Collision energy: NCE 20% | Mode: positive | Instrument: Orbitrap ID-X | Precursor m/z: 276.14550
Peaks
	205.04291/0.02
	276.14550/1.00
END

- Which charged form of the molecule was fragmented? [M+H]+
- Neutral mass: 275.1382
- Molecular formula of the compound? C13H17N5O2
